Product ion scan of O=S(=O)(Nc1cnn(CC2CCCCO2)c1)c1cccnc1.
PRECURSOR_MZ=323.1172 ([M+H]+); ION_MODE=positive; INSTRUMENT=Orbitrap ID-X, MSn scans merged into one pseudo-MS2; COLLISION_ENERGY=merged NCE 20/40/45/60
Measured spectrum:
42.034,4
43.018,13 C2H3O+
52.031,3 C4H4+
55.054,3 C4H7+
69.045,3 C3H5N2+
79.042,14 C5H5N+
79.054,10 C6H7+
81.070,23 C6H9+
85.065,9 C5H9O+
96.055,11 C4H6N3+
98.096,3
99.080,6 C6H11O+
126.091,3
144.011,7 C5H6NO2S+
180.113,5 C9H14N3O+
181.121,3 C9H15N3O+
225.044,3 C8H9N4O2S+
323.117,100 C14H19N4O3S+
